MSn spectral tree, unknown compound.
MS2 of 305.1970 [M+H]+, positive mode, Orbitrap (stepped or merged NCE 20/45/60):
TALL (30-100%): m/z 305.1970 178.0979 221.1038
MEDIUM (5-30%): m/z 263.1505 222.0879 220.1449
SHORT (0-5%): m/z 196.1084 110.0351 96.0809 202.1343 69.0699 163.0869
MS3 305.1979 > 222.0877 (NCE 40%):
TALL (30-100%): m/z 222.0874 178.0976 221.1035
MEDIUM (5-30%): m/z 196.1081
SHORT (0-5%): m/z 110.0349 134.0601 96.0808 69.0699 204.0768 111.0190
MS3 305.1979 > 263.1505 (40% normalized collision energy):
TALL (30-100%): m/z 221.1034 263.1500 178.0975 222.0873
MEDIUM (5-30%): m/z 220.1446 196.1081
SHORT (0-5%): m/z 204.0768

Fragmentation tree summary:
C16H25N4O2+ -(C3H6)-> C13H19N4O2+
- Which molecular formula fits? C16H24N4O2
- What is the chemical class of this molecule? Organoheterocyclic compounds > Imidazopyrimidines > Purines and purine derivatives
- Can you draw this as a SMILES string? CCCn1c(=O)c2[nH]c(C3CCCC3)nc2n(CCC)c1=O
- Can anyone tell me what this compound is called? 1,3-dipropyl-8-cyclopentylxanthine [dpcpx]
